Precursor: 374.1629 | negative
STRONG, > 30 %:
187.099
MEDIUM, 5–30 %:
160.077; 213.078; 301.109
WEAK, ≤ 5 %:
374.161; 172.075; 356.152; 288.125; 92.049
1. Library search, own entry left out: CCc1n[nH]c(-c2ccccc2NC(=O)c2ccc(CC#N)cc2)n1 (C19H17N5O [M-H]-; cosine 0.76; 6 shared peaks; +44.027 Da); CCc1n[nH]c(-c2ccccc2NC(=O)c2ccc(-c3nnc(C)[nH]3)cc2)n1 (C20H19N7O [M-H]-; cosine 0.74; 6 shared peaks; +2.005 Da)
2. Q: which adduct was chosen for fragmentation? [M-H]-
3. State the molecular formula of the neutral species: C21H21N5O2
4. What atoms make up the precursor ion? C21H20N5O2-
5. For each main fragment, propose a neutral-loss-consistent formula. 356.152 C21H18N5O-; 288.125 C17H14N5-; 213.078 C11H9N4O-; 187.099 C10H11N4-; 172.075 C11H10NO-; 160.077 C10H10NO-
6. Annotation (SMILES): CCc1n[nH]c(-c2ccccc2NC(=O)c2ccc(NC(=O)C3CC3)cc2)n1
7. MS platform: Bruker timsTOF Pro 2
8. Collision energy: 40 eV
9. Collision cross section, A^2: 201.3
